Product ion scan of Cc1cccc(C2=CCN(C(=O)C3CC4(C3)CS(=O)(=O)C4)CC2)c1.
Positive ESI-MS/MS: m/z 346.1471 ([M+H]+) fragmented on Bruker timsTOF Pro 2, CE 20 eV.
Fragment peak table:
|质荷比|相对强度|归属|
|:---|:---|:---|
|81.071|4|C6H9+|
|109.089|3|C7H11N+|
|142.079|2|C11H10+|
|145.102|10|C11H13+|
|157.102|40|C12H13+|
|170.097|5|C12H12N+|
|171.104|4|C12H13N+|
|172.112|2|C12H14N+|
|173.027|2|C7H9O3S+|
|174.128|15|C12H16N+|
|197.121|3||
|202.054|18|C8H12NO3S+|
|239.131|3|C16H17NO+|
|253.183|3|C18H23N+|
|281.178|4|C19H23NO+|
|282.185|2|C19H24NO+|
|346.148|100|C19H24NO3S+|
